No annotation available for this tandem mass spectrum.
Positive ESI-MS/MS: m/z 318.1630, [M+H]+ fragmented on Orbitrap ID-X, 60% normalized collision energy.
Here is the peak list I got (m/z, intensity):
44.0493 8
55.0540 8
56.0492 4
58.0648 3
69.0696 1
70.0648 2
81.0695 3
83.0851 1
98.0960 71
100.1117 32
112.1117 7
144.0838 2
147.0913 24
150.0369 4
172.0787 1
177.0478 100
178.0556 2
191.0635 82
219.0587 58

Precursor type [M+H]+; M(neutral) = 318.1630 - 1.0073 = 317.1557 Da.
Considering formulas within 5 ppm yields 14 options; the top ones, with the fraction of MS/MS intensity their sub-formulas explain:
C17H23N3OS -1.4 ppm, 100%
C11H22F3N3O4 -1.6 ppm, 91%
C12H26F2NO4P -3.2 ppm, 91%
Unlike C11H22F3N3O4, C17H23N3OS can explain m/z 144.0838, namely as C7H14NS+.
On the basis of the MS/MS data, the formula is C17H23N3OS (-1.4 ppm; 8 rings and double bonds).
Which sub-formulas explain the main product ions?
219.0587 C11H11N2OS+, loss of C6H13N
191.0635 C10H11N2S+, loss of C7H13NO
177.0478 C9H9N2S+, loss of C8H15NO
147.0913 C9H11N2+, loss of C8H13NOS
112.1117 C7H14N+, loss of C10H10N2OS
100.1117 C6H14N+, loss of C11H10N2OS
98.0960 C6H12N+, loss of C11H12N2OS
55.0540 C4H7+, loss of C13H17N3OS
44.0493 C2H6N+, loss of C15H18N2OS
We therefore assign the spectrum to Cc1cc2nc(SCC(=O)N3CCCCCC3)[nH]c2cc1C, a compound of formula C17H23N3OS.
